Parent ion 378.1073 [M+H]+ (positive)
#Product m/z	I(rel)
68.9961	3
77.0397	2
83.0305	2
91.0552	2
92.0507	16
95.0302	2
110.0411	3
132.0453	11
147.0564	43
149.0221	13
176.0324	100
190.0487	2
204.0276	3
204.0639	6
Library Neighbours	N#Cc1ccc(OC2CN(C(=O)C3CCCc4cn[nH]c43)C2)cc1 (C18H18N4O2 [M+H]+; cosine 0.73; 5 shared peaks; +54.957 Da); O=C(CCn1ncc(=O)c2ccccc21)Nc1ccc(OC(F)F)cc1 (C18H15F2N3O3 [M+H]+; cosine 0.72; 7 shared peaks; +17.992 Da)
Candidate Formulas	C13H18ClF2N7S (-0.2 ppm), C14H24N3O3PS2 (+0.9 ppm), C18H14F3N3O3 (+3.4 ppm), C15H16ClF4N5 (-8.0 ppm); 130 CHNOPSFCl formulas within 10 ppm
Formula	C18H14F3N3O3
Precursor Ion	C18H15F3N3O3+
Smiles	O=C(CCn1ncc(=O)c2ccccc21)Nc1ccc(OC(F)(F)F)cc1
Instrument	Bruker timsTOF Pro 2
Collision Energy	60 eV
Ccs	188.5
